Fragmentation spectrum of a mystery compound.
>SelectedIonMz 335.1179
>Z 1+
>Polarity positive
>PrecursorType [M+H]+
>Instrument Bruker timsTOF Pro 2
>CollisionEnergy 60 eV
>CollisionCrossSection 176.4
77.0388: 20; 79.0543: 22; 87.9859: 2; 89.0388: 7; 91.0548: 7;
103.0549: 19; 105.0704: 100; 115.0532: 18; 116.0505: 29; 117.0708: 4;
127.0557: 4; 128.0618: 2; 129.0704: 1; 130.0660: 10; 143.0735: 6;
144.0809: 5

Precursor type [M+H]+; M(neutral) = 335.1179 - 1.0073 = 334.1106 Da.
Accurate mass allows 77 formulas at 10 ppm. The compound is C15H18N4O3S (+2.0 ppm, 9 rings plus double bonds).
Peak-by-peak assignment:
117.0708 C9H9+, loss of C6H10N4O3S
105.0704 C8H9+, loss of C7H10N4O3S
103.0549 C8H7+, loss of C7H12N4O3S
91.0548 C7H7+, loss of C8H12N4O3S; benzyl/tropylium
89.0388 C7H5+, loss of C8H14N4O3S
79.0543 C6H7+, loss of C9H12N4O3S
77.0388 C6H5+, loss of C9H14N4O3S; phenyl
Assign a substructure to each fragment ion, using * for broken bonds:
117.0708 *CC(C)c1ccccc1
105.0704 *C(C)c1ccccc1
103.0549 *C(C)c1ccccc1
91.0548 *C(*)c1ccccc1
Assigned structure N(C(=O)CSc1nnc(CC(C)c2ccccc2)o1)C(=O)NC; molecular formula C15H18N4O3S.
